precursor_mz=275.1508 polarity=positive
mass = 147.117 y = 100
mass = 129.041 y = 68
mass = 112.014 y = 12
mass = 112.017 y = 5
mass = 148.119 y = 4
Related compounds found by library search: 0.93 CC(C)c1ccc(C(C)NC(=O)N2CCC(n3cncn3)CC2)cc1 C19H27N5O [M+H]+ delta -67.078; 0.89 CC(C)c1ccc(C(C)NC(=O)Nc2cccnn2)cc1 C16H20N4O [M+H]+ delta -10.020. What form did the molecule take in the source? [M+H]+. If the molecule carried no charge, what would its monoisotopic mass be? 274.1430. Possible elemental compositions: C14H18N4O2 (+2.0 ppm), C12H23N2O3P (-4.0 ppm), C13H23ClN2O2 (-4.7 ppm), C8H20F2N4O4 (-6.3 ppm), C13H22O6 (+6.9 ppm); 12 CHNOPSFCl formulas within 10 ppm. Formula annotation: C14H18N4O2. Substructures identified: amide; benzene ring. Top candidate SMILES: CC(C)c1ccc(C(C)NC(=O)c2nc(=O)[nH][nH]2)cc1. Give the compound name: 5-oxo-N-{1-[4-(propan-2-yl)phenyl]ethyl}-2,5-dihydro-1H-1,2,4-triazole-3-carboxamide. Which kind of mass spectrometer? Bruker timsTOF Pro 2. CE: 20 eV. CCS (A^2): 171.8.
